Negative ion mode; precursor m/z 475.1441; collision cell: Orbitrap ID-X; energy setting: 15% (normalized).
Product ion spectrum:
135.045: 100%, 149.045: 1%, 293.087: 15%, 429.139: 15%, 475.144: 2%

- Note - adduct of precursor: [M+HCOO]-
- Molecular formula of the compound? C19H26O11
- Proposed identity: Bungeiside C
- Enter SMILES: OC1COC(OCC2OC(Oc3ccc(C(C)=O)cc3)C(O)C(O)C2O)C(O)C1O
